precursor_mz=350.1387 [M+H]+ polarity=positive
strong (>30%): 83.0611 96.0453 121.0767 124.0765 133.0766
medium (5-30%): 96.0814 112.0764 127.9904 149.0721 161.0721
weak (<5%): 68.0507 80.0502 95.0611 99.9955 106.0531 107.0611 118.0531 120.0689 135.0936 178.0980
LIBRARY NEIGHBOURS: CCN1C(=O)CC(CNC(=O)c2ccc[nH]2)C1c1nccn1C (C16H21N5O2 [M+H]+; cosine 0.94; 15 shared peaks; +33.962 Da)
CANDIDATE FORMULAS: C16H20ClN5O2 (+2.5 ppm), C11H25FNO8P (+3.6 ppm), C15H28NO2PS2 (+4.3 ppm), C13H24ClN5O2S (-7.2 ppm); 72 CHNOPSFCl formulas within 10 ppm
FORMULA: C16H20ClN5O2
SMILES: CCN1C(=O)CC(CNC(=O)c2cc(Cl)c[nH]2)C1c1nccn1C
INSTRUMENT: Bruker timsTOF Pro 2
COLLISION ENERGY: 60 eV
CCS: 183.0
